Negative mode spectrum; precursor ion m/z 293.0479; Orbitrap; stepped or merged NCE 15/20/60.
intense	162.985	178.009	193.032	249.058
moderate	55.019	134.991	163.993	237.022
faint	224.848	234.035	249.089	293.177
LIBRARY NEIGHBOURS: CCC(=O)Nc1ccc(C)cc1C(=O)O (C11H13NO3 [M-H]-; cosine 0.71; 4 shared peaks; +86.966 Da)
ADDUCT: [M-H]-
CANDIDATE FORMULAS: C8H7FN10S (-2.8 ppm), C6H13ClF2N4O5 (+3.1 ppm), C14H14O5S (-3.5 ppm), C10H7F5N4O (+4.0 ppm), C12H13F3O3S (+4.9 ppm); 32 CHNOPSFCl formulas within 5 ppm
FORMULA: C14H14O5S
PRECURSOR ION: C14H13O5S-
FRAGMENTS: 249.058 C13H13O3S-; 193.032 C10H9O2S-; 178.009 C9H6O2S-
CLASS: Benzothiophenes / 1-benzothiophenes
SMILES: COc1cc2cc(C(=O)CCC(=O)O)sc2cc1OC
NAME: MSA-2
